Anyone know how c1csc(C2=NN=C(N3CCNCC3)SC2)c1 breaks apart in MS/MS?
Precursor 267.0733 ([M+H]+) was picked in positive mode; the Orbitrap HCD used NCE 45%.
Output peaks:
267.0734 (738) = C11H15N4S2+
224.0310 (841) = C9H10N3S2+
192.0587 (427) = C9H10N3S+
129.0477 (526) = C5H9N2S+
115.0321 (420) = C4H7N2S+
112.0865 (420) = C5H10N3+
110.0055 (653) = C5H4NS+
70.0648 (999) = C4H8N+
